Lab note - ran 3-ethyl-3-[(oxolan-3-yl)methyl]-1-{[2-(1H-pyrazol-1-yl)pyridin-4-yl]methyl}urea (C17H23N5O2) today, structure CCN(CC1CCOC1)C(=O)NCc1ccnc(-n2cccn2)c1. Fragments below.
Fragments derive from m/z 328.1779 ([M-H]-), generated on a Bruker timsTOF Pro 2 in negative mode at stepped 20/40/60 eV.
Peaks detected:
+++ [over 30%]: 144.0565 [C8H6N3-], 199.0608 [C10H7N4O-], 328.1776 [C17H22N5O2-]
++ [5 to 30%]: 67.0289 [C3H3N2-]
+ [up to 5%]: 93.0473 [C5H5N2-], 166.0961
